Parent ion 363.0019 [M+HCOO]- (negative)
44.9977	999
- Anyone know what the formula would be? C11H15BrN2O2S
- Best-matching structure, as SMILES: O=C(NCc1ccc(Br)s1)NCC1CCCO1
- Instrument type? Orbitrap ID-X
- Collision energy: NCE 15
